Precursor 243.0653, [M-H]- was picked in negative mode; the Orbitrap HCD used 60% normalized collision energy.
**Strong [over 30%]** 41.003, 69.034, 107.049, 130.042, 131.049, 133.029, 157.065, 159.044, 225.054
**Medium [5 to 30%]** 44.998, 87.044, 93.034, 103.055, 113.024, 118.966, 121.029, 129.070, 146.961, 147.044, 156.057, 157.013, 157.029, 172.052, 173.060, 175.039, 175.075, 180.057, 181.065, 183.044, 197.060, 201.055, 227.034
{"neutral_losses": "H2O (water) to 225.054", "formula": "C14H12O4", "name": "Gnetol", "smiles": "Oc1cc(O)cc(C=Cc2c(O)cccc2O)c1"}
